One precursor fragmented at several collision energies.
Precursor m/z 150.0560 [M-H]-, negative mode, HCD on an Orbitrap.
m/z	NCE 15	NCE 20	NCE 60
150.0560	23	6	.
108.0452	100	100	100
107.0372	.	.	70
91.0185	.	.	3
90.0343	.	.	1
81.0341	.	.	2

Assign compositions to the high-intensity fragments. 108.0452 C6H6NO-, 107.0372 C6H5NO-
Give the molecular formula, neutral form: C8H9NO2
State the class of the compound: Benzenoids > Benzene and substituted derivatives > Anilides
NPClassifier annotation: Alkaloids; Anthranilic acid alkaloids
What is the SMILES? CC(=O)Nc1ccccc1O
Proper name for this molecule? 2-Acetamidophenol
